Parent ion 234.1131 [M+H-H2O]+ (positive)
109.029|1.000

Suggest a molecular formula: C13H17NO4
Which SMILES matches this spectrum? C(C(C)C(=O)O)N(C(=O)c1occc1C)C1CC1
Instrument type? Bruker timsTOF Pro 2
Energy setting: 40 eV
Collision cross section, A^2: 147.1
